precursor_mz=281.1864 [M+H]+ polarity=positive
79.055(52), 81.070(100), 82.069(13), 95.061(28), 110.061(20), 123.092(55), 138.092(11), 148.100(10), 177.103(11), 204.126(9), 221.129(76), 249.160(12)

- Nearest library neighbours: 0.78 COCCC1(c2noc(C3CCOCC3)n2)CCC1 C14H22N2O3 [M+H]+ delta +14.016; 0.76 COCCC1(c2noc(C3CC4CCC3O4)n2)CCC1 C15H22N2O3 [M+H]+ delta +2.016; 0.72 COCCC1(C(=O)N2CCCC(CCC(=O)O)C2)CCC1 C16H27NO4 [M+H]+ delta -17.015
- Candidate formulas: C15H24N2O3 (+1.5 ppm), C14H29ClO3 (-5.0 ppm), C9H25N6O2P (+5.2 ppm), C8H21FN8O2 (+7.0 ppm); 12 CHNOPSFCl formulas within 10 ppm
- Based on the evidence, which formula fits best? C15H24N2O3
- Predicted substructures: methoxy
- Compound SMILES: COCCC1(c2noc(C3CCCOCC3)n2)CCC1
- Name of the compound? 3-[1-(2-methoxyethyl)cyclobutyl]-5-(oxepan-4-yl)-1,2,4-oxadiazole
- Instrument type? Bruker timsTOF Pro 2
- Energy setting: 40 eV
- Collision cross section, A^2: 161.9
